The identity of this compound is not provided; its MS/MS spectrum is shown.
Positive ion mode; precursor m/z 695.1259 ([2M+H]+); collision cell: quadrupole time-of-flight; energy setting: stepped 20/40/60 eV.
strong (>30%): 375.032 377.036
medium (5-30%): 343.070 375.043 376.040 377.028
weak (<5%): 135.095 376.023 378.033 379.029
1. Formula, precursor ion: C34H31Cl4N6O2+
2. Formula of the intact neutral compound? C17H15Cl2N3O
3. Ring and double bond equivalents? 11
4. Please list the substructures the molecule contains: tertiary amine, benzene ring, aryl chloride
5. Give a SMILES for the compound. CN(Cc1ccc(Cl)cc1)Cc1nnc(-c2ccc(Cl)cc2)o1
